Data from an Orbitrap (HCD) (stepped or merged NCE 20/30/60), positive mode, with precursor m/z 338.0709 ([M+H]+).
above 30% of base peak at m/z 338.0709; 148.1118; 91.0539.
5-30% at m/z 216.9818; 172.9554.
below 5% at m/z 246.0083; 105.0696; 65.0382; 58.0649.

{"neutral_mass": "337.0636", "precursor_ion": "C17H18Cl2NO2+", "fragments": "216.9818 C9H7Cl2O2+; 172.9554 C7H3Cl2O+; 148.1118 C10H14N+; 91.0539 C7H7+; 58.0649 C3H8N+", "diagnostic_ions": "91.0539 = benzyl/tropylium", "formula": "C17H17Cl2NO2", "rdbe": "9", "groups": "ester, tertiary amine, benzene ring, aryl chloride", "smiles": "c1(CN(C)CCOC(=O)c2ccc(Cl)cc2Cl)ccccc1"}
